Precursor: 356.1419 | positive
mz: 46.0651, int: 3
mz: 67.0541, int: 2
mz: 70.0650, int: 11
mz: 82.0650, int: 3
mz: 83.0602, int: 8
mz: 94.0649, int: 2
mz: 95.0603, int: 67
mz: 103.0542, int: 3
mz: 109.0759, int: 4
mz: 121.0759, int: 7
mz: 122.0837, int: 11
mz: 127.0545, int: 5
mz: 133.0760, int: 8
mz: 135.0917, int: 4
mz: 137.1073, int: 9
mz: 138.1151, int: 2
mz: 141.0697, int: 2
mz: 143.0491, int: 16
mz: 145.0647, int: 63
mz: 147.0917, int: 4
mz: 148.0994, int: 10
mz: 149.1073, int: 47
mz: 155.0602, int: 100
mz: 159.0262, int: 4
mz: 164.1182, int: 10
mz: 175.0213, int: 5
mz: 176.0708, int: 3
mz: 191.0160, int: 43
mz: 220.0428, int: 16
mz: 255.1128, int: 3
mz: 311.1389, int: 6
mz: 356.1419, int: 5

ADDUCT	[M+H]+
CANDIDATE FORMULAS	C14H22ClN7S (+0.1 ppm), C11H22F5N3O2S (-1.9 ppm), C12H18FN9OS (+2.0 ppm), C19H21N3O2S (-2.3 ppm), C12H26N3O5PS (+4.4 ppm); 38 CHNOPSFCl formulas within 5 ppm
FORMULA	C19H21N3O2S
FRAGMENTS	220.0428 C11H10NO2S+; 191.0160 C10H7O2S+; 164.1182 C9H14N3+; 149.1073 C9H13N2+; 148.0994 C9H12N2+; 122.0837 C7H10N2+; 95.0603 C5H7N2+; 70.0650 C4H8N+
SMILES	c1ccc2c(S(=O)(=O)N3CCCC(c4cnn(C)c4)C3)cccc2c1
INSTRUMENT	Orbitrap ID-X
COLLISION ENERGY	NCE 45
